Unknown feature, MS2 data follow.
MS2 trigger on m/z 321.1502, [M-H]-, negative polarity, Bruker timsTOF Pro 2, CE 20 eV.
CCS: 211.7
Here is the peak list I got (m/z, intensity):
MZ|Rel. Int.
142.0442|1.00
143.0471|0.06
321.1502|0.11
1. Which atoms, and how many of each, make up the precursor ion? C14H21N6OS-
2. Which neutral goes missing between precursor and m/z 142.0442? C9H13N3O
3. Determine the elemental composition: C14H22N6OS
4. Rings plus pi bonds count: 7
5. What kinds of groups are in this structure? urea, pyrazole
6. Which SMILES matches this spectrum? c1(C)c(NC(=O)Nc2nnc(C(C)C)s2)c(C)nn1C(C)C
